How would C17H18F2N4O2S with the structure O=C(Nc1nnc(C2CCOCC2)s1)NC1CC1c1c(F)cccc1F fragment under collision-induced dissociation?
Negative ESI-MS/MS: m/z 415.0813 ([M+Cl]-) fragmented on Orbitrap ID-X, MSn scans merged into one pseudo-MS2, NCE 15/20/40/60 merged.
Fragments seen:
41.0142 6 CHN2-
41.9981 4 CNO-
57.9753 24
72.9861 30
146.0406 3
184.0540 66
379.1032 100 C17H17F2N4O2S-
